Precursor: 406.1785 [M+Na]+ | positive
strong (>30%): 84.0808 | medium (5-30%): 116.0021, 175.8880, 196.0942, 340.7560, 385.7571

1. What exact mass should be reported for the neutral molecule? 383.1879
2. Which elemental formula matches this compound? C18H29N3O4S
3. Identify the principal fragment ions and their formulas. 84.0808 C5H10N+
4. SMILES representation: S(=O)(=O)(NCc1cc(C(C)C)no1)C1CCCN(C(=O)C2CCCC2)C1
5. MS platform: Bruker timsTOF Pro 2
6. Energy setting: 60 eV
7. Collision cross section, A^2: 194.0
